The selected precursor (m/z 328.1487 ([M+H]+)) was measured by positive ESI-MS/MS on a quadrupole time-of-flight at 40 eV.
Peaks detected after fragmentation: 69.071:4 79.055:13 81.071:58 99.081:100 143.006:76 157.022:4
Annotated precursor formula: C17H24ClFNO2+. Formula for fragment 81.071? C6H9+. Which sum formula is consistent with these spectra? C17H23ClFNO2. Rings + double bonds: 6. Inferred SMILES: c1(C(C)(C)CNC(=O)C2(C)CCOCC2)ccc(F)cc1Cl.
